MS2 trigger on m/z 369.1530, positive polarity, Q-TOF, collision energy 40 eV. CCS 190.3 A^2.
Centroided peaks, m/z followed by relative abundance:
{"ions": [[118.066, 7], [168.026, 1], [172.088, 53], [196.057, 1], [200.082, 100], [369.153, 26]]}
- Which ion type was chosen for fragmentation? [M+H]+
- Precursor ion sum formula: C20H19F2N4O+
- Identify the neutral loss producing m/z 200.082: C9H9F2N
- State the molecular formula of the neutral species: C20H18F2N4O
- What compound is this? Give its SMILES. N1(C(=O)Cc2nnc(-c3ccccc3)n2C)CCCc2cc(F)c(F)cc21
- Structure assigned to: 1-(6,7-difluoro-1,2,3,4-tetrahydroquinolin-1-yl)-2-(4-methyl-5-phenyl-4H-1,2,4-triazol-3-yl)ethan-1-one
